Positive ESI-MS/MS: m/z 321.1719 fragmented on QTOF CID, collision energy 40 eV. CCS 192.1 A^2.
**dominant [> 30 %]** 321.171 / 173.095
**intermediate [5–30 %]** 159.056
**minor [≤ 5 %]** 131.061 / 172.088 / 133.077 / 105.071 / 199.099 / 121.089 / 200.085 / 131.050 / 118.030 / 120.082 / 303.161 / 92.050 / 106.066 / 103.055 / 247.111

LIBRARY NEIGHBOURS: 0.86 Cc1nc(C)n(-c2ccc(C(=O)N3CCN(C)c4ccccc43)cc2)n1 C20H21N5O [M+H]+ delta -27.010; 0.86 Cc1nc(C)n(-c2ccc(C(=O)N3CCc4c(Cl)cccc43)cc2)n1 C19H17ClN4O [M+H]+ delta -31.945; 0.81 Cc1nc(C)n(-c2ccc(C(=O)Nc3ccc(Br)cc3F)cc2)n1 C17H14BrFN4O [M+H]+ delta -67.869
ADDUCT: [M+H]+
FORMULA: C19H20N4O
FRAGMENTS: 172.088 C10H10N3+
GROUPS: amide; benzene ring
SMILES: Cc1ccc(C)c(NC(=O)c2ccc(-n3nc(C)nc3C)cc2)c1
